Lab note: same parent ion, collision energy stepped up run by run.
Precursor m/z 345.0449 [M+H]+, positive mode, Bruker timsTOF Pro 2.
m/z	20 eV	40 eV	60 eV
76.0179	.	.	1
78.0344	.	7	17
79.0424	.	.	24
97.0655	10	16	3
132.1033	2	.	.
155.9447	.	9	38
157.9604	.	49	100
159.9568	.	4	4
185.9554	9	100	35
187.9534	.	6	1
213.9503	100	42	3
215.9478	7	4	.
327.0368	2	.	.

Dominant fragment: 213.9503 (C7H5BrNO2+) at low energy, 157.9604 (C5H5BrN+) at high energy.
{"formula": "C13H17BrN2O4", "smiles": "C(NC(=O)Cn1cc(Br)ccc1=O)C1(O)CCOC1C"}
